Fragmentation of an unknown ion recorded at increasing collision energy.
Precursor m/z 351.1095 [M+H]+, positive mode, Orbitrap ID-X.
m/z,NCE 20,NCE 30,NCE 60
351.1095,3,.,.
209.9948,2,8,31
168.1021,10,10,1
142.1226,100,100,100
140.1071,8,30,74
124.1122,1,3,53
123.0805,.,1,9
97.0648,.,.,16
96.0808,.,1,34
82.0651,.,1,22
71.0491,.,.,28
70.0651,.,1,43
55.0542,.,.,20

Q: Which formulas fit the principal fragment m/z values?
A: 209.9948 C5H3F3N3OS+, 168.1021 C9H14NO2+, 142.1226 C8H16NO+, 140.1071 C8H14NO+, 124.1122 C8H14N+, 97.0648 C6H9O+, 96.0808 C6H10N+, 82.0651 C5H8N+
Q: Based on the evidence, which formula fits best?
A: C13H17F3N4O2S
Q: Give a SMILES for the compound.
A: FC(F)(F)Cc1nnc(NC(=O)N2CCCC2C2CCCO2)s1
